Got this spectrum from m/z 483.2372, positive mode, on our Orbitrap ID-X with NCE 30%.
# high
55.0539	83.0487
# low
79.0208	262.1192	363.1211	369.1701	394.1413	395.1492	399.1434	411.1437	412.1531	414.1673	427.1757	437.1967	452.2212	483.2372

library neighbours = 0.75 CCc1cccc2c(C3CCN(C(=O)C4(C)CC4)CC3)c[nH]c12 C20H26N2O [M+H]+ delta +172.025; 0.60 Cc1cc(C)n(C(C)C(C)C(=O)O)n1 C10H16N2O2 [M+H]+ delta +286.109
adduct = [M+H-H2O]+
candidate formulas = C22H37FN6O2S2 (+0.3 ppm), C28H36O8 (-1.1 ppm), C23H33N8O3P (-1.7 ppm), C25H37FO9 (-3.3 ppm), C24H38ClFN4O2S (+3.4 ppm); 116 CHNOPSFCl formulas within 5 ppm
formula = C28H36O8
class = Tannins
np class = Shikimates and Phenylpropanoids > Lignans
smiles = CC=C(C)C(=O)Oc1c(OC)c(OC)cc2c1-c1c(cc(OC)c(OC)c1OC)CC(C)(O)C(C)C2
main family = Schisandraceae
